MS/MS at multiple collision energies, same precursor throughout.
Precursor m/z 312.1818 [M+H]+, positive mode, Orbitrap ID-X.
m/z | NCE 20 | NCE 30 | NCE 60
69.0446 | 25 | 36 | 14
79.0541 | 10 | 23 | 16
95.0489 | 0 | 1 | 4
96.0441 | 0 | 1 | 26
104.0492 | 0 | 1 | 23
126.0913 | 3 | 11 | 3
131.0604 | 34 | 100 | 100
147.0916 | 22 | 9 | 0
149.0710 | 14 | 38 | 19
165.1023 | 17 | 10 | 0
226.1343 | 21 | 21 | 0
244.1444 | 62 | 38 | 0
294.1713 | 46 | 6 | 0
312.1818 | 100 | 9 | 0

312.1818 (C17H22N5O+) is most intense at low collision energy but is overtaken by 131.0604 (C8H7N2+) at high collision energy.
Candidate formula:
C17H21N5O
Report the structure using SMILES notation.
OC1CC(Cn2cccn2)CC1NCc1cc2ccccn2n1
